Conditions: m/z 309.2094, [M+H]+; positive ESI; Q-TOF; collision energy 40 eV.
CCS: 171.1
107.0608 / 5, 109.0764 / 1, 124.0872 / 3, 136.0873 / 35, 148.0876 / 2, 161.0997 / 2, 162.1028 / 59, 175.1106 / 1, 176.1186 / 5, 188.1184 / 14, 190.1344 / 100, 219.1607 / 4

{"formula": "C16H25FN4O", "fragments": "219.1607 C12H19N4+, 190.1344 C11H16N3+, 188.1184 C11H14N3+, 176.1186 C10H14N3+, 162.1028 C9H12N3+, 136.0873 C7H10N3+, 107.0608 C6H7N2+", "smiles": "Cc1cc(C)nc(N2CCCC(N(C)C(=O)C(C)(C)F)C2)n1"}
